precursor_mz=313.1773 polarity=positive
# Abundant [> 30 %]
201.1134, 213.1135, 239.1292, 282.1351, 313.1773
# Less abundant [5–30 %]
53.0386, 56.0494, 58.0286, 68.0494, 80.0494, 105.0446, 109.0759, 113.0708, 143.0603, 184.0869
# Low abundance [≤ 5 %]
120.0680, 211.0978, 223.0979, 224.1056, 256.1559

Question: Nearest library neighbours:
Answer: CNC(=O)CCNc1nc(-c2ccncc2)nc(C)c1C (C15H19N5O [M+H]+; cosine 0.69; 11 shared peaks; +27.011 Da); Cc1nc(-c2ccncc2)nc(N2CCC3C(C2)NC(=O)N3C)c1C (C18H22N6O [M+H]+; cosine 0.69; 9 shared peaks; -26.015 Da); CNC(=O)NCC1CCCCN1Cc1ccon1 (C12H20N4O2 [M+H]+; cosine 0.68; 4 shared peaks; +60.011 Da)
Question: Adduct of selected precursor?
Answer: [M+H]+
Question: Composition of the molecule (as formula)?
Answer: C16H20N6O
Question: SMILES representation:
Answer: CNC(=O)NC1CN(c2nc(-c3ccncc3)nc(C)c2C)C1
Question: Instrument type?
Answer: Orbitrap ID-X, MSn scans merged into one pseudo-MS2
Question: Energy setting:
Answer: stepped or merged NCE 20/30/40/60
